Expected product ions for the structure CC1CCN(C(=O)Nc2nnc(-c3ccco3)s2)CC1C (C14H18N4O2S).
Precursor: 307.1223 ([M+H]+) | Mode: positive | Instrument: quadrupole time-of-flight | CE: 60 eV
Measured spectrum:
85.9700 528
93.0213 395
94.0292 478 C5H4NO+
98.0064 832
98.0972 961 C6H12N+
107.0244 245
166.0080 999 C6H4N3OS+
194.0024 829 C7H4N3O2S+
